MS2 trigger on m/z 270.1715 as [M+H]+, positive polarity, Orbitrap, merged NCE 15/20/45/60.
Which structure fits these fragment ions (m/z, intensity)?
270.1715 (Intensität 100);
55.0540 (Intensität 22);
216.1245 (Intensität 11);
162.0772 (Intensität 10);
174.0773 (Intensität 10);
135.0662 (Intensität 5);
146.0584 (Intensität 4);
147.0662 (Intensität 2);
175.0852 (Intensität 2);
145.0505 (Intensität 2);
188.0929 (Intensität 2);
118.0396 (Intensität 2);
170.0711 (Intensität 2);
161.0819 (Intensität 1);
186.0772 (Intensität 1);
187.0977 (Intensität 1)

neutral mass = 269.1640
fragments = 216.1245 C11H14N5+; 174.0773 C8H8N5+; 162.0772 C7H8N5+; 146.0584 C7H6N4+; 55.0540 C4H7+
formula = C15H19N5
rdbe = 9
smiles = Nc1ccc2c(N(CC3CC3)CC3CC3)ncnc2n1
